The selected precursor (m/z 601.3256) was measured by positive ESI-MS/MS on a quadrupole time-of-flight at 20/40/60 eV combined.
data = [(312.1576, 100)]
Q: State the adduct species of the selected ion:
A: [2M+Na]+
Q: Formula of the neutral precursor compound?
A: C17H23NO3
